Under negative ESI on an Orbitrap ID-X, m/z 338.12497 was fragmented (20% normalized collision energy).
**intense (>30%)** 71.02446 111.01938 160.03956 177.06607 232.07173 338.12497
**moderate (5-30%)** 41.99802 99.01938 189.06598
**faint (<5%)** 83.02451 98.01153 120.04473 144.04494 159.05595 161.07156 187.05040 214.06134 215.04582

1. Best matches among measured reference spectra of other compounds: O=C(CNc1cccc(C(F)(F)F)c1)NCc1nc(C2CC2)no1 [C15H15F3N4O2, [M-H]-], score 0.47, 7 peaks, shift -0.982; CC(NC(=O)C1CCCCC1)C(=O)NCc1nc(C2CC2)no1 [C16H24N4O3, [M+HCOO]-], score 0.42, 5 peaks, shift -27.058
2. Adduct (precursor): [M-H]-
3. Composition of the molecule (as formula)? C17H17N5O3
4. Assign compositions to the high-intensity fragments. 189.06598 C10H9N2O2-, 177.06607 C9H9N2O2-, 160.03956 C9H6NO2-, 120.04473 C7H6NO-, 111.01938 C4H3N2O2-, 99.01938 C3H3N2O2-, 71.02446 C2H3N2O-, 41.99802 CNO-
5. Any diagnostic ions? 41.99802 = cyanate
6. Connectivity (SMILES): Cn1cccc1-c1noc(CNC(=O)CNC(=O)c2ccccc2)n1
